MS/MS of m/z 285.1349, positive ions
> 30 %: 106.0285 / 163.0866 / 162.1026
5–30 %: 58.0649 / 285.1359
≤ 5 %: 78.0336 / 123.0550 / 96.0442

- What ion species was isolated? [M+H]+
- what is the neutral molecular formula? C15H16N4O2
- Class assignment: Organoheterocyclic compounds > Pyridines and derivatives > Pyridinecarboxylic acids and derivatives
- Any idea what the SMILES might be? CC(CNC(=O)c1cccnc1)NC(=O)c1cccnc1
- Exam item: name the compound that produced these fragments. Nicaraven
- MS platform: Orbitrap ID-X
- Collision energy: 30% (normalized)
